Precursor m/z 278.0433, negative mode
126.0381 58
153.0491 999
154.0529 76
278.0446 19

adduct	[M-H]-
formula	C12H13N3OS2
fragments	153.0491 C7H9N2S-, 126.0381 C6H8NS-
smiles	O=C(Nc1ccsc1)Nc1nc2c(s1)CCCC2
instrument	Bruker timsTOF Pro 2
collision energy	stepped 20/40/60 eV
ccs	166.9
